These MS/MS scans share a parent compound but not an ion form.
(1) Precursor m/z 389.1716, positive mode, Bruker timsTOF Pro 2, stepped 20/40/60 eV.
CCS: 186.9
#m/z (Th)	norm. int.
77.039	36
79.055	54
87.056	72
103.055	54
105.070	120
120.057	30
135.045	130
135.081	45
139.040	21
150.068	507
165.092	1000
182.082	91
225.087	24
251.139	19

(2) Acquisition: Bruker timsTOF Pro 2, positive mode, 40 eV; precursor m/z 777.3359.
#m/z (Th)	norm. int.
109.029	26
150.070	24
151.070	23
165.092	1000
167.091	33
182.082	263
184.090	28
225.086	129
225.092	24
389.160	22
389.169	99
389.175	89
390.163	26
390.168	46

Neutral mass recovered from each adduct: 388.1643 from 389.1716 as [M+H]+, 388.1643 from 777.3359 as [2M+H]+.
FORMULA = C20H24N2O6
FRAGMENTS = from the [M+H]+ precursor, 182.082 C9H12NO3+; 165.092 C10H13O2+; 150.068 C9H10O2+; 135.045 C8H7O2+; 105.070 C8H9+
SMILES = COc1ccc(OC)c(C(C)NC(=O)NCCOc2ccc3c(c2)OCO3)c1
